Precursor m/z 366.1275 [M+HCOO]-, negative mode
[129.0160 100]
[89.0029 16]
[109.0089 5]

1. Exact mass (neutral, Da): 321.1289
2. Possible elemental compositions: C9H17F2N9S (-0.8 ppm), C16H17F2N3O2 (+1.3 ppm), C13H24ClN3O2S (+4.7 ppm), C9H14F3N9O (+6.1 ppm); 43 CHNOPSFCl formulas within 10 ppm
3. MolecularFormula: C16H17F2N3O2
4. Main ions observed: 129.0160 C6H3F2O-; 89.0029 C6HO-
5. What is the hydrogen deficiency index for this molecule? 9
6. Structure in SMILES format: N(CCOc1ccc(F)c(F)c1)C(=O)NC(C)c1ccncc1
7. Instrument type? Bruker timsTOF Pro 2
8. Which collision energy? 60 eV
9. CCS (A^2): 187.3
